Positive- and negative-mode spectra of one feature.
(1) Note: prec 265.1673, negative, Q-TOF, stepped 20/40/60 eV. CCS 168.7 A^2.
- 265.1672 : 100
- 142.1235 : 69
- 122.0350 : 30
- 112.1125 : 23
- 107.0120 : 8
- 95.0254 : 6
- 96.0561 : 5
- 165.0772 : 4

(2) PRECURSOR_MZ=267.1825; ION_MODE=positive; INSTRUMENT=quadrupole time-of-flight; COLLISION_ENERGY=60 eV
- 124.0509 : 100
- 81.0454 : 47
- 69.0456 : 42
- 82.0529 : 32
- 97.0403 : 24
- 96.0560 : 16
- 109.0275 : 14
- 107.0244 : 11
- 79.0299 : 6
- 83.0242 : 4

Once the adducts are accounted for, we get 266.1746 from 265.1673 as [M-H]-, 266.1752 from 267.1825 as [M+H]+.
FORMULA	C13H22N4O2
FRAGMENTS	from the [M+H]+ precursor, 124.0509 C5H6N3O+, 97.0403 C4H5N2O+, 82.0529 C4H6N2+, 81.0454 C4H5N2+, 69.0456 C3H5N2+
SMILES	CC(C)CC1COCCN1C(=O)Nc1cnn(C)c1
